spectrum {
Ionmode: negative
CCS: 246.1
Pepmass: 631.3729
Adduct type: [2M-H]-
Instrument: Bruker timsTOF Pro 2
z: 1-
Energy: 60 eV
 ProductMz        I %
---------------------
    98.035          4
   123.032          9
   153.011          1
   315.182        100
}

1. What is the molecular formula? C17H24N4O2
2. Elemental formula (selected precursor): C34H47N8O4-
3. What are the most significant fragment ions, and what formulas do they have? 315.182 C17H23N4O2-; 123.032 C4H3N4O-
4. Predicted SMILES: CC(C)COc1ccc(C(C)(C)C(=O)NCc2nnc[nH]2)cc1
